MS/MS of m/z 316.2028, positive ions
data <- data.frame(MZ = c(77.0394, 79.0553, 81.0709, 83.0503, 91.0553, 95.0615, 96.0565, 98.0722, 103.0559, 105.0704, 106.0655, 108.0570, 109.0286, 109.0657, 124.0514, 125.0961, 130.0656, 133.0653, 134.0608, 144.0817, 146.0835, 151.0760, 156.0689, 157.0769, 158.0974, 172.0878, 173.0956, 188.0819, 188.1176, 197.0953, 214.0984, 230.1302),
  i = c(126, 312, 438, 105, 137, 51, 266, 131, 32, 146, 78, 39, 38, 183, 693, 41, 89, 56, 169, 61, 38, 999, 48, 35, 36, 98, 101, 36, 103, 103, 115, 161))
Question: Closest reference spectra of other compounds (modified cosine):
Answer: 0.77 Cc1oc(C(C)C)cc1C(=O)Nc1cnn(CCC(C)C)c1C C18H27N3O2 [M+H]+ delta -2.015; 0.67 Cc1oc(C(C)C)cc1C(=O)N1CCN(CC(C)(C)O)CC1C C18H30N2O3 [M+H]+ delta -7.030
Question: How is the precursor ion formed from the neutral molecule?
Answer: [M+H]+
Question: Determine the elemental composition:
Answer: C18H25N3O2
Question: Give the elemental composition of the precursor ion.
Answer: C18H26N3O2+
Question: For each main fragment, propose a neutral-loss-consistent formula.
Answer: 230.1302 C13H16N3O+; 151.0760 C9H11O2+; 134.0608 C8H8NO+; 124.0514 C5H6N3O+; 109.0657 C7H9O+; 96.0565 C4H6N3+; 81.0709 C6H9+; 79.0553 C6H7+
Question: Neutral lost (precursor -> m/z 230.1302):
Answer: C5H10O
Question: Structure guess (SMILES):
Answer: Cc1oc(C(C)C)cc1C(=O)Nc1cc(C)n(C(C)C2CC2)n1
Question: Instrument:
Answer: Bruker timsTOF Pro 2
Question: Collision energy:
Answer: 60 eV
Question: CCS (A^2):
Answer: 185.9
